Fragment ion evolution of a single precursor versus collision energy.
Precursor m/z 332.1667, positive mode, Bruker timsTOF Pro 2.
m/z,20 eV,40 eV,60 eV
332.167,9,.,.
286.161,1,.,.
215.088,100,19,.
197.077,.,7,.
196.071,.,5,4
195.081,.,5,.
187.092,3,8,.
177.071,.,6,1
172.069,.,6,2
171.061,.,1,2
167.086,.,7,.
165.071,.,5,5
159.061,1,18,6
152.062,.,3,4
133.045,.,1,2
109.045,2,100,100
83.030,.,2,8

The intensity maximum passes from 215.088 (C14H12FO+) at low energy to 109.045 (C7H6F+) at high energy.
Ion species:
[M+H]+
Based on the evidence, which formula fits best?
C19H22FNO3
Please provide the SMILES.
C(NC(C(=O)O)C(C)C)c1cccc(OCc2ccccc2F)c1
